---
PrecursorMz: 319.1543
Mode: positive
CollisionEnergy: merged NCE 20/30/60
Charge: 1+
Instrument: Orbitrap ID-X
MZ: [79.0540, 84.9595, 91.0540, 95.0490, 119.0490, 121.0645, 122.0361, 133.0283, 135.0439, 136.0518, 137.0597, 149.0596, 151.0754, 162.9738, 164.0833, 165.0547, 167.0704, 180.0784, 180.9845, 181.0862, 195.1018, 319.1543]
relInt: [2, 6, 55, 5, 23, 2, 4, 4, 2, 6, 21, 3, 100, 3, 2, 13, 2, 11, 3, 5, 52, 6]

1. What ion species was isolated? [M+H]+
2. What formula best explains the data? C18H22O5
3. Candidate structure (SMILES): COc1ccc(CCc2cc(OC)c(OC)c(OC)c2)cc1O
4. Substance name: Erianin
5. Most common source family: Orchidaceae
